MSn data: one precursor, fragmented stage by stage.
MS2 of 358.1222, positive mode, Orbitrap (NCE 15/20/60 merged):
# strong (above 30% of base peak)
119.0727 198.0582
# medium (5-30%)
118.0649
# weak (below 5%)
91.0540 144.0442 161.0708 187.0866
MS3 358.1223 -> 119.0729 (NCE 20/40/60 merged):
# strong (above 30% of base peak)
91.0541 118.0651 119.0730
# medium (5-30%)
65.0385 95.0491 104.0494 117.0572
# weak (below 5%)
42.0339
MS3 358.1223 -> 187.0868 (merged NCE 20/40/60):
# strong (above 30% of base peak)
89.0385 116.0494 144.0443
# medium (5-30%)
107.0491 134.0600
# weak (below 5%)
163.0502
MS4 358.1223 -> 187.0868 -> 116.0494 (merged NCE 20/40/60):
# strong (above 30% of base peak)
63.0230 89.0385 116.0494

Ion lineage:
C18H20N3O3S+ -(C10H11N2O3S)-> C8H9N+
C18H20N3O3S+ -(C7H9NO2S)-> C11H11N2O+ -(C3H5NO)-> C8H6N+
Q: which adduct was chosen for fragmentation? [M+H]+. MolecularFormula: C18H19N3O3S. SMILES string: CC(NC(=O)c1cccc(CC#N)c1)c1ccccc1NS(C)(=O)=O.
